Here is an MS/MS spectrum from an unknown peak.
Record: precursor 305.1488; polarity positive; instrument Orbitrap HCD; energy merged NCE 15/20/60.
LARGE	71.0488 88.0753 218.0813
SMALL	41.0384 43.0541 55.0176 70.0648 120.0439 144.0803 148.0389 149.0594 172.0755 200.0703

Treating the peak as [M+H]+ leaves a neutral of 305.1488 - 1.0073 = 304.1415 Da.
Accurate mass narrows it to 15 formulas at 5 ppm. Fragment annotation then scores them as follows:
C10H21N6O3P +0.8 ppm, 98%
C9H17FN8O3 +2.5 ppm, 98%
C16H20N2O4 -2.6 ppm, 100%
Fragment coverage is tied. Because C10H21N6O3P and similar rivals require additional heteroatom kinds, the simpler C16H20N2O4 is chosen (-2.6 ppm; RDBE 8).
Here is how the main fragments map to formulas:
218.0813 C12H12NO3+, loss of morpholine (C4H9NO)
172.0755 C11H10NO+, loss of C5H11NO3
148.0389 C8H6NO2+, loss of C8H15NO2
88.0753 C4H10NO+, loss of C12H11NO3
71.0488 C4H7O+, loss of C12H14N2O3
Cleaved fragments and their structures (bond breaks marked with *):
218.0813 *C(=O)c1ccccc1NC(=O)C1CCCO1
148.0389 *C(=O)Nc1ccccc1C(*)=O
88.0753 *N1CCOCC1
71.0488 *C1CCCO1
Verdict: O=C(Nc1ccccc1C(=O)N1CCOCC1)C1CCCO1 (formula C16H20N2O4).
